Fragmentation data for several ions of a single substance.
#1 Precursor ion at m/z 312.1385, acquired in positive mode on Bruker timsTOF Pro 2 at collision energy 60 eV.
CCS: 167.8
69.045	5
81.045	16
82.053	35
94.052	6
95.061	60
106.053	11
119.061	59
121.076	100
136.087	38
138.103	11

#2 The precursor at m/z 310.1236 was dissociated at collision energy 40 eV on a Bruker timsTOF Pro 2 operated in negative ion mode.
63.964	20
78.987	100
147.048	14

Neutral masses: 311.1312 from 312.1385 as [M+H]+; 311.1309 from 310.1236 as [M-H]-.
- Provide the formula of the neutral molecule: C14H21N3O3S
- Peak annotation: from the [M+H]+ precursor, 136.087 C7H10N3+; 121.076 C7H9N2+; 119.061 C7H7N2+; 95.061 C5H7N2+; 82.053 C4H6N2+
- Translate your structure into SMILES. O=C(CS(=O)(=O)C1CCCC1)NC1CCc2nccn2C1
